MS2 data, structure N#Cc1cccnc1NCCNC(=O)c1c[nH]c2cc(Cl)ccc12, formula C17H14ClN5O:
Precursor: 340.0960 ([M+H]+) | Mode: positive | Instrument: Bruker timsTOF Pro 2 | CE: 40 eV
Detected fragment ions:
123.0000:2;
146.0716:33 C8H8N3+;
150.0109:10 C8H5ClN+;
163.0983:2 C8H11N4+;
178.0062:100 C9H5ClNO+
Collision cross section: 185.0
